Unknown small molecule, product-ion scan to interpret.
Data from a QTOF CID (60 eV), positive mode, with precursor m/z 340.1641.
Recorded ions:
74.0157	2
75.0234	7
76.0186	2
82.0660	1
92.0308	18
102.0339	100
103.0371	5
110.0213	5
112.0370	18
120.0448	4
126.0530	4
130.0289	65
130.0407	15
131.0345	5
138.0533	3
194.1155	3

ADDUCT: [M+H]+
FORMULA: C17H20F3N3O
RDBE: 8
SMILES: c1ccc(C#N)cc1C(=O)NCCC1CCN(CC(F)(F)F)CC1
